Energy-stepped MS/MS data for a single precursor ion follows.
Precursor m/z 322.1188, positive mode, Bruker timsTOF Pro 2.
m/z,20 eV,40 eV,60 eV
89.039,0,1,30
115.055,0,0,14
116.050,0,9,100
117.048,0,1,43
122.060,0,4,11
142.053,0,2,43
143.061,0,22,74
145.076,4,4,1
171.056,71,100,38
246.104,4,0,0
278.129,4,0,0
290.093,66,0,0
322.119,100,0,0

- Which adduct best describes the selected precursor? [M+H]+
- Main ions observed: 290.093 C17H12N3O2+; 171.056 C10H7N2O+; 143.061 C9H7N2+; 142.053 C9H6N2+; 122.060 C7H8NO+; 89.039 C7H5+
- Molecular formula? C18H15N3O3
- Structure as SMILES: COC(=O)c1ccc(NC(=O)c2ccc(-n3cccn3)cc2)cc1
